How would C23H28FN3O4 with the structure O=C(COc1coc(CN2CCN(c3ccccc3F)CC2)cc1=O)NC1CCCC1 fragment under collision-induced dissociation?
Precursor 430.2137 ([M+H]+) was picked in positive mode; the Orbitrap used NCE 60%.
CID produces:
204.106[1.000] 193.113[0.541](C11H14FN2+) 191.098[0.348](C11H12FN2+) 178.090[0.900](C10H11FN2+) 177.082[0.586](C10H10FN2+) 150.071[0.429](C9H9FN+) 139.039[0.203](C7H7O3+) 138.071[0.383](C8H9FN+) 122.040[0.171](C7H5FN+) 111.044[0.953](C6H7O2+)
109.028[0.378](C6H5O2+) 83.049[0.325](C5H7O+) 81.033[0.222](C5H5O+) 70.065[0.310](C4H8N+) 55.054[0.272](C4H7+) 53.038[0.194](C4H5+)
